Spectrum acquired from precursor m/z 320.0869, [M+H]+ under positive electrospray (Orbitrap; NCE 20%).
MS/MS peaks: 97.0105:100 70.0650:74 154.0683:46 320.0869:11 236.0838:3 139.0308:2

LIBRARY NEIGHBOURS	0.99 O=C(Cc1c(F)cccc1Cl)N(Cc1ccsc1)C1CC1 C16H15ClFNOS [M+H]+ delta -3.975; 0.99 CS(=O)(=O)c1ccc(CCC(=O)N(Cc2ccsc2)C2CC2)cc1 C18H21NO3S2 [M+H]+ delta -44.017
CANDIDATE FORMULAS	C16H18NO2PS (+0.1 ppm), C17H18ClNOS (-0.4 ppm), C10H15ClFN7S (+4.4 ppm); 28 CHNOPSFCl formulas within 5 ppm
FORMULA	C17H18ClNOS
FRAGMENTS	236.0838 C13H15ClNO+, 154.0683 C8H12NS+, 97.0105 C5H5S+, 70.0650 C4H8N+
SMILES	O=C(CCc1cccc(Cl)c1)N(Cc1ccsc1)C1CC1
